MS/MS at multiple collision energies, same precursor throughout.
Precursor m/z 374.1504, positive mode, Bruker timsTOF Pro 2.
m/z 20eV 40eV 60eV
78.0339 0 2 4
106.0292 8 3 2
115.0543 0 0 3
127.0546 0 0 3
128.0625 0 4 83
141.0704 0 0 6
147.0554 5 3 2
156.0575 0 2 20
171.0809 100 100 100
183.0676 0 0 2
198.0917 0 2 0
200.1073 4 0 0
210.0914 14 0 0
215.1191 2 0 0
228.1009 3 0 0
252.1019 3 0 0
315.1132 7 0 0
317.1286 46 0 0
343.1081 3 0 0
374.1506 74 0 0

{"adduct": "[M+H]+", "fragments": "210.0914 C14H12NO+; 171.0809 C12H11O+; 156.0575 C9H6N3+; 128.0625 C10H8+", "formula": "C22H19N3O3", "smiles": "COc1ccc2cc(CN(C)C(=O)c3cc(-c4cccnc4)on3)ccc2c1"}
